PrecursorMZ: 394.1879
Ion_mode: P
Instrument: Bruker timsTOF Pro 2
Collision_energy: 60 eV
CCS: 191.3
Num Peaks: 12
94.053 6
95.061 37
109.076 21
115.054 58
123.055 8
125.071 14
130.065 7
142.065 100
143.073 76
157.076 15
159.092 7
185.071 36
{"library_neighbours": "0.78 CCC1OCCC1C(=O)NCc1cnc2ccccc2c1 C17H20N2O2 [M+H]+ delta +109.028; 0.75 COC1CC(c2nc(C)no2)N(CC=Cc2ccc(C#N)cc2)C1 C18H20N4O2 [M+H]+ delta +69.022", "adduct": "[M+H]+", "candidate_formulas": "C13H25ClFN9O2 (+0.6 ppm), C21H23N5O3 (+1.4 ppm), C17H32Cl2F3NO (-1.7 ppm), C10H25F2N7O7 (+5.8 ppm), C11H26F3N7O3S (+9.2 ppm); 81 CHNOPSFCl formulas within 10 ppm", "formula": "C21H23N5O3", "fragments": "143.073 C10H9N+, 142.065 C10H8N+, 95.061 C5H7N2+", "smiles": "CCN1C(=O)COC(C(=O)NCc2cnc3ccccc3c2)C1c1cnn(C)c1"}
